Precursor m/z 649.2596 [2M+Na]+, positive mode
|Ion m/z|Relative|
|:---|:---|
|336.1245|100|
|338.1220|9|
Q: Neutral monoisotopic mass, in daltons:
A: 313.1348
Q: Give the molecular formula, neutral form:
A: C15H23NO4S
Q: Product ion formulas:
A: 336.1245 C15H23NNaO4S+
Q: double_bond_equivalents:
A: 5
Q: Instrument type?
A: Bruker timsTOF Pro 2
Q: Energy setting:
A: 20 eV
Q: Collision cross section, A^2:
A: 257.1
